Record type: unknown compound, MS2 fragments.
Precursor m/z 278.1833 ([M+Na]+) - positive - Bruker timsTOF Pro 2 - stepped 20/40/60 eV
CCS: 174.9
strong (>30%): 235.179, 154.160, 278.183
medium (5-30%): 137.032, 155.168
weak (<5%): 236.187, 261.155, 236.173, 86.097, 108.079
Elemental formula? C13H25N3O2. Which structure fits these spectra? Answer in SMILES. NC(=O)NC(=O)CCN1CCCC(CCC)CC1. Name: [3-(4-propylazepan-1-yl)propanoyl]urea.
